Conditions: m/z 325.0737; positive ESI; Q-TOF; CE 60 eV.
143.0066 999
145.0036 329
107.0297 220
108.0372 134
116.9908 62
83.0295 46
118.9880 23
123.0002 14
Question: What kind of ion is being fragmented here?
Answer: [M+H]+
Question: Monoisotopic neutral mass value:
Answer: 324.0653
Question: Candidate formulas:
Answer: C18H13ClN2O2 (-0.4 ppm), C9H15ClFN6O2P (-0.7 ppm), C13H13ClF4N2O (+3.6 ppm), C11H18ClFN4S2 (+5.8 ppm); 91 CHNOPSFCl formulas within 10 ppm
Question: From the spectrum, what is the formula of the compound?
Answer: C13H13ClF4N2O
Question: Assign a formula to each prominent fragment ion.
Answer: 108.0372 C7H5F+; 107.0297 C7H4F+
Question: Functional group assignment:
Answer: amide, tertiary amine, benzene ring, pyrrolidine, trifluoromethyl, aryl fluoride, aryl chloride
Question: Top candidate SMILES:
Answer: NC(=O)C1CN(Cc2c(F)cccc2Cl)CC1C(F)(F)F
Question: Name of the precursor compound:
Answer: (3S,4S)-1-[(2-chloro-6-fluorophenyl)methyl]-4-(trifluoromethyl)pyrrolidine-3-carboxamide
